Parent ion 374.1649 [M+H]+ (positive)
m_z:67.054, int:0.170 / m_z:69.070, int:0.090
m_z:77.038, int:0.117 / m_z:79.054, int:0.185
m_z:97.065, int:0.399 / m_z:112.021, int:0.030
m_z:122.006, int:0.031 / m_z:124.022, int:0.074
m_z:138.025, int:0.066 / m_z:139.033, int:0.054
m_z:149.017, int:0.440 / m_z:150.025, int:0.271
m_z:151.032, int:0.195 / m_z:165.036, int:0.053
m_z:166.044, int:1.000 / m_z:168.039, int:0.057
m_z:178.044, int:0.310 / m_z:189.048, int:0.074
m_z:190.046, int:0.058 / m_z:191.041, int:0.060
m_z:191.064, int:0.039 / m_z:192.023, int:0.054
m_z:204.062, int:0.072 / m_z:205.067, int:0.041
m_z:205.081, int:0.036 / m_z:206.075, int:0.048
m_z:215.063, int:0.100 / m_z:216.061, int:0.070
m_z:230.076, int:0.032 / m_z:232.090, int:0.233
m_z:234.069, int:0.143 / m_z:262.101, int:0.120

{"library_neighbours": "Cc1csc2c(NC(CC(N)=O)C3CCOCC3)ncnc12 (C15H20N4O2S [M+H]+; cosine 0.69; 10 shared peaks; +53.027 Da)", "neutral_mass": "373.1572", "formula": "C18H23N5O2S", "smiles": "Cc1cc2c(NC(c3nc(C(C)C)no3)C3CCOCC3)ncnc2s1", "instrument": "Bruker timsTOF Pro 2", "collision_energy": "60 eV", "ccs": "195.1"}
